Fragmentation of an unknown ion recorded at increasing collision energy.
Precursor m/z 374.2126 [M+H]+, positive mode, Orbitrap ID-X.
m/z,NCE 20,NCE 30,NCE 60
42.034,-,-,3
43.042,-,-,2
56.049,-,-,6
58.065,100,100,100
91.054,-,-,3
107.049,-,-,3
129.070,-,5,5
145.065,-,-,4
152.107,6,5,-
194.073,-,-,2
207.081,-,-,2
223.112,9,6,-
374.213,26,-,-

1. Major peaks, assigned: 58.065 C3H8N+
2. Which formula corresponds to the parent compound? C25H27NO2
3. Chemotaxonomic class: Phenylpropanoids and polyketides / Stilbenes
4. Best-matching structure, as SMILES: CCC(=C(c1ccc(O)cc1)c1ccc(OCCNC)cc1)c1ccccc1
5. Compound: Endoxifen
6. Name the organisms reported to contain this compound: Homo sapiens
